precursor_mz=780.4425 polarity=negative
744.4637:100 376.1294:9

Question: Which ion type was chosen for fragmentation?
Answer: [M+Cl]-
Question: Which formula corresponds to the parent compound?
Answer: C38H63N7O8
Question: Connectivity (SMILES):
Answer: CCC(C)C(NC(=O)C(Cc1ccc(O)cc1)NC(=O)C1CCCN1C(=O)C(NC(=O)C(N)CCCCN)C(C)CC)C(=O)NC(CC(C)C)C(=O)O
Question: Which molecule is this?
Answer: Neuromedin N
Question: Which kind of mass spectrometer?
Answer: Orbitrap ID-X
Question: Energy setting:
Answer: NCE 15
